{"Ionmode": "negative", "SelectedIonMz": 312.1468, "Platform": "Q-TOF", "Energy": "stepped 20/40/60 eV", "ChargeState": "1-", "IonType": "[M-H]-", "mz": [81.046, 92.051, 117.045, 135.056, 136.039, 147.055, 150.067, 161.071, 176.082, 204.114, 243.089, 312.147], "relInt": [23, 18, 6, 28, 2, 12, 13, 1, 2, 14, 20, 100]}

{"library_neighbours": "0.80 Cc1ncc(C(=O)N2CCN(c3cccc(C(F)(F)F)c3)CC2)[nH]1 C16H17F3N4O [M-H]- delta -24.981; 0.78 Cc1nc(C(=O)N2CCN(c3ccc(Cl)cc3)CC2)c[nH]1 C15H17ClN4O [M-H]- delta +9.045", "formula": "C16H19N5O2", "groups": "amide; aniline nitrogen; benzene ring; piperazine; imidazole", "smiles": "Cc1nc(C(=O)N2CCN(c3ccc(C(N)=O)cc3)CC2)c[nH]1"}
